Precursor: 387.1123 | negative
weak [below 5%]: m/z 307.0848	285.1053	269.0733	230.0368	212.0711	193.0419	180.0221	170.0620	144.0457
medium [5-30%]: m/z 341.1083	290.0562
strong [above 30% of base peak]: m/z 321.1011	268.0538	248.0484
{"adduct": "[M+HCOO]-", "neutral_mass": "342.1146", "candidate_formulas": "C12H18F4N4OS (+1.0 ppm), C16H20ClFN2O3 (-1.6 ppm), C11H20ClF5N2O2 (+2.2 ppm), C12H13F3N8O (-6.9 ppm), C10H20F2N6OS2 (+9.6 ppm); 74 CHNOPSFCl formulas within 10 ppm", "formula": "C16H20ClFN2O3", "fragments": "341.1083 C16H19ClFN2O3-; 321.1011 C16H18ClN2O3-; 248.0484 C13H11ClNO2-", "neutral_losses": "CH2O2 (formic acid from the adduct) to 341.1083", "name": "2-[1-(3-chloro-2-fluoro-4-methylbenzoyl)-3-hydroxypiperidin-3-yl]-N-methylacetamide", "smiles": "CNC(=O)CC1(O)CCCN(C(=O)c2ccc(C)c(Cl)c2F)C1", "instrument": "Bruker timsTOF Pro 2", "collision_energy": "20/40/60 eV combined", "ccs": "184.5"}
